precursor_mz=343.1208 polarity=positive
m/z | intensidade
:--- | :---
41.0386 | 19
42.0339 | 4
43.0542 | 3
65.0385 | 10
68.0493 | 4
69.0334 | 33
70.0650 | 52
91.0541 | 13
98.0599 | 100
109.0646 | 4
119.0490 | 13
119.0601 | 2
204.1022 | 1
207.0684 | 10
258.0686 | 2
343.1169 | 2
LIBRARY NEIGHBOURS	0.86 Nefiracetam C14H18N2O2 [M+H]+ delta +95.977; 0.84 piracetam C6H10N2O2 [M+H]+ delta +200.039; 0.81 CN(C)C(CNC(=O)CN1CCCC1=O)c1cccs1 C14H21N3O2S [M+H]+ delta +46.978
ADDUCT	[M+H]+
NEUTRAL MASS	342.1135
CANDIDATE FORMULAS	C19H19ClN2O2 (+0.1 ppm), C11H20ClF5N2O2 (+0.5 ppm), C11H21Cl2FN6O (-0.8 ppm), C15H17F3N4S (+2.7 ppm); 36 CHNOPSFCl formulas within 5 ppm
FORMULA	C19H19ClN2O2
FRAGMENTS	98.0599 C5H8NO+; 91.0541 C7H7+; 70.0650 C4H8N+; 69.0334 C4H5O+; 41.0386 C3H5+
DIAGNOSTIC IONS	70.0650 = pyrrolinium (proline/pyrrolidine immonium)
SMILES	Cc1cccc(C(=O)N(CN2CCCC2=O)c2cccc(Cl)c2)c1
INSTRUMENT	Orbitrap ID-X, MSn scans merged into one pseudo-MS2
COLLISION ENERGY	NCE 15/20/40/60 merged
